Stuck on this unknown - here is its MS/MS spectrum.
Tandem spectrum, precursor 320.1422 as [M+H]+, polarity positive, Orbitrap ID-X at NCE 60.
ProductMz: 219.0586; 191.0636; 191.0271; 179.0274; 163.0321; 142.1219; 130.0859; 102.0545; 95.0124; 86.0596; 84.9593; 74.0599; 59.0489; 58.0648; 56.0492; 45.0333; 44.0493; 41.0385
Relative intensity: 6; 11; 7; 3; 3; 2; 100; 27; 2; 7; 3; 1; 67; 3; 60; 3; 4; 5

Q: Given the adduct [M+H]+, what is the neutral mass? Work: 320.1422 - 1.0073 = 319.1349 Da.
Of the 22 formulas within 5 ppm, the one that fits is C16H21N3O2S (-1.6 ppm, RDBE 8).
Taking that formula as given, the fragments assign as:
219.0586 C11H11N2OS+, loss of C5H11NO
191.0636 C10H11N2S+, loss of C6H11NO2
130.0859 C6H12NO2+, loss of C10H10N2S
102.0545 C4H8NO2+, loss of C12H14N2S
86.0596 C4H8NO+, loss of C12H14N2OS
59.0489 C3H7O+, loss of C13H15N3OS
56.0492 C3H6N+, loss of C13H16N2O2S
44.0493 C2H6N+, loss of C14H16N2O2S
41.0385 C3H5+, loss of C13H17N3O2S
Rough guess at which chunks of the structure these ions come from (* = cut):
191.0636 *n1nc(-c2cccs2)cc1C1CC1
130.0859 *CCNC(=O)COCC
102.0545 *NC(=O)COCC
86.0596 *CCNC(=O)C*
Pretty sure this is c1c(-c2cccs2)nn(CCNC(=O)COCC)c1C1CC1 - formula checks out as C16H21N3O2S.
